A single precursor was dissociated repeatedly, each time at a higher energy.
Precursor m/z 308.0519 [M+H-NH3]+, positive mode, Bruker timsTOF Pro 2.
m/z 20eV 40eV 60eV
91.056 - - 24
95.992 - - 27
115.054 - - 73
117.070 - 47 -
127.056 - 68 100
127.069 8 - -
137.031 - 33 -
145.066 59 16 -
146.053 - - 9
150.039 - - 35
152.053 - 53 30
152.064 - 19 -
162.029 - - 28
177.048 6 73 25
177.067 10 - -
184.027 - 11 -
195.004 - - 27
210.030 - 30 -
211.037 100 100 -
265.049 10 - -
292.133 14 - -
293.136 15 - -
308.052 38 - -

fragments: 211.037 C9H11N2S2+, 195.004 C8H7N2S2+
formula: C13H16N4O2S2
smiles: Cc1nc(SCCC(=O)NC(N)=O)c2c(C)c(C)sc2n1
